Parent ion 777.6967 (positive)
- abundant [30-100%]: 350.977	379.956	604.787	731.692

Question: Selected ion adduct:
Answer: [M+H]+
Question: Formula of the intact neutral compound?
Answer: C15H11I4NO4
Question: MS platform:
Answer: Orbitrap ID-X
Question: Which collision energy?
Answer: NCE 30
